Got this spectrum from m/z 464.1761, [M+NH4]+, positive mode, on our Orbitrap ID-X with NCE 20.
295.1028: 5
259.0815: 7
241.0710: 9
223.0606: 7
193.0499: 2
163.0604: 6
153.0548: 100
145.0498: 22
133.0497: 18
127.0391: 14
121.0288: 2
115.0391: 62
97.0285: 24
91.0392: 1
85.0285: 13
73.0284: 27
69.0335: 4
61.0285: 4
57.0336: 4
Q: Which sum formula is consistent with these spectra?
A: C19H26O12
Q: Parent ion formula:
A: C19H30NO12+
Q: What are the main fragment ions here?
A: 153.0548 C8H9O3+; 115.0391 C5H7O3+; 73.0284 C3H5O2+
Q: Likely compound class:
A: Organic oxygen compounds > Organooxygen compounds > Carbohydrates and carbohydrate conjugates
Q: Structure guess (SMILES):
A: COC(=O)c1ccccc1OC1OC(COC2OCC(O)C(O)C2O)C(O)C(O)C1O
Q: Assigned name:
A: Gaultherin
Q: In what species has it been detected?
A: Paeonia tenuifolia, Paeonia anomala and others
